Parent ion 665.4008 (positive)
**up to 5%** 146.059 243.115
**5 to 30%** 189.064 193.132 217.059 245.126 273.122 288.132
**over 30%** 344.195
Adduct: [2M+Na]+
Formula: C17H27N3O3
Fragments: 344.195 C17H27N3NaO3+; 288.132 C13H19N3NaO3+; 273.122 C13H18N2NaO3+; 245.126 C12H18N2NaO2+; 217.059 C9H10N2NaO3+
Smiles: CCC(C)c1cc(C(=O)NC(C(=O)N2CCCC2)C(C)C)on1
Instrument: Bruker timsTOF Pro 2
Collision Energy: 60 eV
Ccs: 256.1
